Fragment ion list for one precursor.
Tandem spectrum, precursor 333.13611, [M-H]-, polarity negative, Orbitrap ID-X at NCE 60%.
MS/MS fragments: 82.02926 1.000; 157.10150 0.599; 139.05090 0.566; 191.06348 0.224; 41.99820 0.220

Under [M-H]-, neutral M equals 333.13611 + 1.0073 = 334.1434 Da.
Accurate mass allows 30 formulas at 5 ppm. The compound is C18H23ClN2O2 (-4.2 ppm, 8 rings plus double bonds).
Given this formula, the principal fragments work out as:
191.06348 C12H12Cl-, loss of C6H10N2O2
157.10150 C12H13-, loss of C6H9ClN2O2
139.05090 C6H7N2O2-, loss of C12H15Cl
82.02926 C4H4NO-, loss of C14H18ClNO
41.99820 CNO-, loss of C17H22ClNO; cyanate
Which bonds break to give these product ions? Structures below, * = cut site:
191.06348 *C1(c2ccc(Cl)cc2)CCCCC1
157.10150 *c1ccc(C2(*)CCCCC2)cc1
139.05090 *CNC(=O)C1CCC(=O)N1
82.02926 *C1CCC(=O)N1
The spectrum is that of N-{[1-(4-chlorophenyl)cyclohexyl]methyl}-5-oxopyrrolidine-2-carboxamide, C18H23ClN2O2, SMILES O=C1CCC(C(=O)NCC2(c3ccc(Cl)cc3)CCCCC2)N1.
